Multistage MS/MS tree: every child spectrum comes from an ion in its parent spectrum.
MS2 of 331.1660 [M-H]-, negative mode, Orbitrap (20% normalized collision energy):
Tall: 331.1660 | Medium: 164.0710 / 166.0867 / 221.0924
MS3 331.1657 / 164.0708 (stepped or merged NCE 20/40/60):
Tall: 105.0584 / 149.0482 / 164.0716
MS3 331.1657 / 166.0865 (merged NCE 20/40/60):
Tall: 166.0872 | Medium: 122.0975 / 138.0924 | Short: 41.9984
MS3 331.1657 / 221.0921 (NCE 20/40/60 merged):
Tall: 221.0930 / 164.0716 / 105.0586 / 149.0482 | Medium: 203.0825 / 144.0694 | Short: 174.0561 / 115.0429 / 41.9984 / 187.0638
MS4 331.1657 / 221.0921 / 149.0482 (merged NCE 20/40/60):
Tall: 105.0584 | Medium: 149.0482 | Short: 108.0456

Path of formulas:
C18H23N2O4-, minus C9H13NO2 gives C9H10NO2-
C18H23N2O4-, minus C9H11NO2 gives C9H12NO2-
C18H23N2O4-, minus C7H10O gives C11H13N2O3-, minus C3H6NO gives C8H7NO2-
- What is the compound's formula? C18H24N2O4
- Propose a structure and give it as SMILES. COC(=O)c1ccc(NC(=O)CNC(=O)C2CCCCC2)c(C)c1
